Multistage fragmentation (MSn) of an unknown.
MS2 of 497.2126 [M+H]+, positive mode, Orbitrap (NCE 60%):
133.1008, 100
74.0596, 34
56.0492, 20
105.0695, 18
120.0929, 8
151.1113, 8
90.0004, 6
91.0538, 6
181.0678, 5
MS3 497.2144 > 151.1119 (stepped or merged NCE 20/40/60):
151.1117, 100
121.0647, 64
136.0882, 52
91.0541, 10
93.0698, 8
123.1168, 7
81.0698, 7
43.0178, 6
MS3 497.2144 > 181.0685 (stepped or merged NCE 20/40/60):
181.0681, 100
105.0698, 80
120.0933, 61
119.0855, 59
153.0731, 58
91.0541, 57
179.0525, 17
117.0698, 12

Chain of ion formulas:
C24H37N2O5S2+ -(C14H24N2O4S)-> C10H13OS+
1. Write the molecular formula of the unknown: C24H36N2O5S2
2. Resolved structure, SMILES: Cc1cc(C)c(C)c(S(=O)(=O)NCCN(CCO)S(=O)(=O)c2c(C)c(C)cc(C)c2C)c1C
